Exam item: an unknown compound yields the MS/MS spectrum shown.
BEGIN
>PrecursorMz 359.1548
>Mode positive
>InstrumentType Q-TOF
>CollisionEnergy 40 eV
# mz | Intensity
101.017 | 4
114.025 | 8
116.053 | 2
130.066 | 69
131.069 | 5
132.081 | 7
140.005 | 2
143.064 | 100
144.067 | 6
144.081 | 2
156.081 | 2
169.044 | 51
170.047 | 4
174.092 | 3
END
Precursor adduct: [M+H]+. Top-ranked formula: C18H22N4O2S. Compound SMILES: CCCc1cnc(NC(=O)NC(CO)Cc2c[nH]c3ccccc23)s1.
